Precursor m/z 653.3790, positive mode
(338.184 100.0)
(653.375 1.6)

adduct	[2M+Na]+
neutral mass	315.1947
formula	C18H25N3O2
fragments	338.184 C18H25N3NaO2+
instrument	Bruker timsTOF Pro 2
collision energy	20 eV
ccs	266.7
